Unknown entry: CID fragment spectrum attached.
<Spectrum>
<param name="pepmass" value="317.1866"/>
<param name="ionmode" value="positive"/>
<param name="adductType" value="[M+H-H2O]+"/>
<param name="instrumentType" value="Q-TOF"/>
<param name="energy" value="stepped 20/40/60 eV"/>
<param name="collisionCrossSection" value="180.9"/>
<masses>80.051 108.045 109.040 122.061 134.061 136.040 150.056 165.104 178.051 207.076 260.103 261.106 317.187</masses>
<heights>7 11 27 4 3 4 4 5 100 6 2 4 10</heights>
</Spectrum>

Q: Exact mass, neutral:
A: 334.1893
Q: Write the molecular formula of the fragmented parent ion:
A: C18H25N2O3+
Q: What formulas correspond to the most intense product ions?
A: 207.076 C10H11N2O3+, 178.051 C9H8NO3+, 165.104 C9H13N2O+, 150.056 C8H8NO2+, 136.040 C7H6NO2+, 122.061 C7H8NO+, 108.045 C6H6NO+, 80.051 C5H6N+
Q: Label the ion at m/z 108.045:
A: C6H6NO+
Q: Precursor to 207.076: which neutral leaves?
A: C8H14
Q: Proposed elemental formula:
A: C18H26N2O4
Q: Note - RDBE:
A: 7
Q: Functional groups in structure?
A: amide, phenol, alcohol, benzene ring
Q: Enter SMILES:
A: CC(=O)Nc1ccc(O)c(C(=O)NCC(C)(C)C2(O)CCCC2)c1
